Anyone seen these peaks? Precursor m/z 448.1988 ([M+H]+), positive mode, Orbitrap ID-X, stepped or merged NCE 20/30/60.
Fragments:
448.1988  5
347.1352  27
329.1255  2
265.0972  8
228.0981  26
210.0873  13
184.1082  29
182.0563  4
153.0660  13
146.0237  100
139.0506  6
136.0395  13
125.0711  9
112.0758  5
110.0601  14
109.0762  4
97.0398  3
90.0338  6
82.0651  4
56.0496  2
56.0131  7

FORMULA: C24H25N5O4
SMILES: CN1C(=O)NC2(CCN(C(=O)Nc3cccc(C(=O)N4CCc5ccccc54)c3)CC2)C1=O
